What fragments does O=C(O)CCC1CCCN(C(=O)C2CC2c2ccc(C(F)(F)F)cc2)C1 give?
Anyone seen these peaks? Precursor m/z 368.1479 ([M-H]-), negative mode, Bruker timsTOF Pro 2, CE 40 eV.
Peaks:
145.0271 <64> C7H4F3-; 145.0456 <38> C10H6F-; 156.1029 <84> C8H14NO2-; 159.0432 <8> C8H6F3-; 165.0520 <41> C10H7F2-; 183.0441 <5>; 185.0583 <75> C10H8F3-; 193.0484 <9>; 198.0300 <16> C10H5F3O-; 211.0372 <83> C11H6F3O-; 213.0552 <9>; 256.1514 <14>; 276.1584 <22>; 282.1118 <5> C15H15F3NO-; 284.1462 <16> C18H19FNO-; 304.1527 <6>; 322.1428 <5> C18H19F3NO-; 324.1572 <21> C18H21F3NO-; 368.1469 <100> C19H21F3NO3-
CCS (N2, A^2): 196.0
